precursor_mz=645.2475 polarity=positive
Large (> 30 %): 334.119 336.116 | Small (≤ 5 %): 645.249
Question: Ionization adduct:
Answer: [2M+Na]+
Question: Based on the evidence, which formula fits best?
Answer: C16H22ClNO3
Question: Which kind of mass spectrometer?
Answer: Bruker timsTOF Pro 2
Question: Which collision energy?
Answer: 20 eV
Question: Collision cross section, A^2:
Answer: 252.6
